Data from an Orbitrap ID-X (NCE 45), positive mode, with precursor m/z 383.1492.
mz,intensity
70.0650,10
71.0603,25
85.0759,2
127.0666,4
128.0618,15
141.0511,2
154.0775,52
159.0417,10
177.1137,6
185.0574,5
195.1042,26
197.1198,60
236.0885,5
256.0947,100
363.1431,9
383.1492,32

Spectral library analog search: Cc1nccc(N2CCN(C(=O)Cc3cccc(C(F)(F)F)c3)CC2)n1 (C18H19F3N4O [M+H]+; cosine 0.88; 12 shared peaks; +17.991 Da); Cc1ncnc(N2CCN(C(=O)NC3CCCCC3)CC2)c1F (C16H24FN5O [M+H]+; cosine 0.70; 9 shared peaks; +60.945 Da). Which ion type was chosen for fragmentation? [M+H]+. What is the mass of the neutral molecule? 382.1417. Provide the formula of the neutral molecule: C18H18F4N4O. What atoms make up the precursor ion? C18H19F4N4O+. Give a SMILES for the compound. Cc1ncnc(N2CCN(C(=O)Cc3cccc(C(F)(F)F)c3)CC2)c1F.
